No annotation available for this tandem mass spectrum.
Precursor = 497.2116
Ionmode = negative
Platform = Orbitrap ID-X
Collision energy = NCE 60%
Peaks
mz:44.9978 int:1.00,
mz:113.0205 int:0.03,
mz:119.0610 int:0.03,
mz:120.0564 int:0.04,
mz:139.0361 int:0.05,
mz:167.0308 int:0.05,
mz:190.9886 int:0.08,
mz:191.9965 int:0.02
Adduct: [M+HCOO]-
Which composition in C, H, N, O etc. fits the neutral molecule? C24H26F2N6O
Top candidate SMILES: c1cccc(N2CCN(c3cncc(C(C)NC(=O)CCc4ccc(F)c(F)c4)n3)CC2)n1
